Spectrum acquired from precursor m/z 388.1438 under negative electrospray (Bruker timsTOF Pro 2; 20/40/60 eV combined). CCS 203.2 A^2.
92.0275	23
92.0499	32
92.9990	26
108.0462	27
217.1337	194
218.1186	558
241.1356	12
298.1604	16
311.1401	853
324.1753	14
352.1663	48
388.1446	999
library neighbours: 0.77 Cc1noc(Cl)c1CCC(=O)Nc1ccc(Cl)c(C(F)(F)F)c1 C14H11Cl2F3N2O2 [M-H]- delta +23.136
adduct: [M-H]-
neutral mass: 389.1506
candidate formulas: C20H24ClN3O3 (+1.2 ppm), C14H28FNO8S (-2.3 ppm), C10H25ClFN9O2S (-3.5 ppm), C15H30ClF2N3S2 (-6.9 ppm), C14H23N5O8 (-9.2 ppm); 105 CHNOPSFCl formulas within 10 ppm
formula: C20H24ClN3O3
smiles: Cc1noc(Cl)c1CCC(=O)Nc1ccc(C(=O)N2CCCCCC2)cc1
